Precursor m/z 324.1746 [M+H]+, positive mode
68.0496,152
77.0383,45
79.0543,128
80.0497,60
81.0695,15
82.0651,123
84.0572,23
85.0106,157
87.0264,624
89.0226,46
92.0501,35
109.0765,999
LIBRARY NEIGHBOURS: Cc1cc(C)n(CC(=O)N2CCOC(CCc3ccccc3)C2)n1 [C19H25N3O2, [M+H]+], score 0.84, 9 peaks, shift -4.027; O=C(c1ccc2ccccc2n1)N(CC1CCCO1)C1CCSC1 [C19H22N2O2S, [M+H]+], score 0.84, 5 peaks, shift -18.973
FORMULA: C16H25N3O2S
RDBE: 6
SMILES: Cc1cc(C)n(CC(=O)N(CC2CCCO2)C2CCSC2)n1
INSTRUMENT: Bruker timsTOF Pro 2
COLLISION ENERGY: 60 eV
CCS: 177.0
